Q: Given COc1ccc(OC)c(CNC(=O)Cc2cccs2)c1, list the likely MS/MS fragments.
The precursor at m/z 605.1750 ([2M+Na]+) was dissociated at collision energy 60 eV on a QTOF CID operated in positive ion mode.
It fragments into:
ions = {
    314.0827: (100, "C15H17NNaO3S+")
}
CCS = 237.5
